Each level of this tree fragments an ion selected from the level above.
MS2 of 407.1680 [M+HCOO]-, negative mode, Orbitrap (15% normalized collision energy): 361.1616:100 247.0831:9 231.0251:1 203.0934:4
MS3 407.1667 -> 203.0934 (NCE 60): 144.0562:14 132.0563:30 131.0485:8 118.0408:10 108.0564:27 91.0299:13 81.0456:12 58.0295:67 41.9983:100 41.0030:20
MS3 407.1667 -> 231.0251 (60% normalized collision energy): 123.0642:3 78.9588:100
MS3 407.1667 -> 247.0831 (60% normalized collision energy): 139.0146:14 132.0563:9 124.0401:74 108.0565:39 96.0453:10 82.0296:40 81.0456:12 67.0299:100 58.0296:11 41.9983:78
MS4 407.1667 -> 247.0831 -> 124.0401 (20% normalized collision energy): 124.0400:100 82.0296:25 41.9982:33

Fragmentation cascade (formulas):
C17H23N6O6- -(C7H12N2O5)-> C10H11N4O-
C17H23N6O6- -(C6H12N2O3)-> C11H11N4O3- -(C5H5N3O)-> C6H6NO2-
Question: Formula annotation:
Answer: C16H22N6O4
Question: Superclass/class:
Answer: Organic acids and derivatives > Carboxylic acids and derivatives > Amino acids, peptides, and analogues
Question: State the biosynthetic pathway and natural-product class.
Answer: Amino acids and Peptides > Small peptides > Tripeptides
Question: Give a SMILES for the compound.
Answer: NC(=O)C1CCCN1C(=O)C(Cc1cnc[nH]1)NC(=O)C1CCC(=O)N1
Question: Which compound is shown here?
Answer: protirelin
Question: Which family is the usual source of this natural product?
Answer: Hominidae
